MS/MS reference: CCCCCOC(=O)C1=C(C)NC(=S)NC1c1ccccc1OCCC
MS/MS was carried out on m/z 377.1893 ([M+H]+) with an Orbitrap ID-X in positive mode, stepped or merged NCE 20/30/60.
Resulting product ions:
91.0539/15 (C7H7+)
171.0225/16 (C6H7N2O2S+)
171.0435/100
188.0705/61
190.0863/15
231.1016/19 (C14H15O3+)
241.1004/60 (C11H17N2O2S+)
318.2063/23 (C19H28NO3+)
